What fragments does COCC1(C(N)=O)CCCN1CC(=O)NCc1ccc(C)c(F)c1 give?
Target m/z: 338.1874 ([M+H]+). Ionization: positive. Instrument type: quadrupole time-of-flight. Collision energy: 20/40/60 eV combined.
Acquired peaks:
strong (>30%): 293.168
medium (5-30%): 98.060 114.092 123.061 126.092 171.113 338.188
weak (<5%): 82.065 94.066 96.081 113.084 306.162
Collision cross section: 183.8
